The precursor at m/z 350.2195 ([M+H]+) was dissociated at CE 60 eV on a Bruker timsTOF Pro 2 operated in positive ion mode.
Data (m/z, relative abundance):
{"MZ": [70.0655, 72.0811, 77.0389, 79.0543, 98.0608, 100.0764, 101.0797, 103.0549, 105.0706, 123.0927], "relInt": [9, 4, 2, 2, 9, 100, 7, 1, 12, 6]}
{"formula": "C17H27N5O3", "groups": "amide, tertiary amine, piperazine, morpholine", "smiles": "CC(c1nc(C2CC2)no1)N1CCN(C(=O)CN2CCOCC2)CC1", "name": "1-{4-[1-(3-cyclopropyl-1,2,4-oxadiazol-5-yl)ethyl]piperazin-1-yl}-2-(morpholin-4-yl)ethan-1-one"}
